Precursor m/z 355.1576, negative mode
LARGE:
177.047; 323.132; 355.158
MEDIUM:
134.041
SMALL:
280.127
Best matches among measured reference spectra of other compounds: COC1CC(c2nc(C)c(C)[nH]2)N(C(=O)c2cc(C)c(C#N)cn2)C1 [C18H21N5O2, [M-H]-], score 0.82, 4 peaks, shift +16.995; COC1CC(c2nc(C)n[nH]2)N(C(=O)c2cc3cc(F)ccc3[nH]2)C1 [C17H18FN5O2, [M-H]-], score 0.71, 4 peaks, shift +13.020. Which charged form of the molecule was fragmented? [M-H]-. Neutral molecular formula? C19H21FN4O2. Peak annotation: 323.132 C18H16FN4O-; 177.047 C9H6FN2O-; 134.041 C8H5FN-. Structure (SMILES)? COC1CC(c2nc(C)c(C)[nH]2)N(C(=O)c2cc3c(F)cccc3[nH]2)C1. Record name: 2-[(2S,4R)-2-(4,5-dimethyl-1H-imidazol-2-yl)-4-methoxypyrrolidine-1-carbonyl]-4-fluoro-1H-indole. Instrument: Bruker timsTOF Pro 2. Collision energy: 20 eV. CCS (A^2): 187.6.
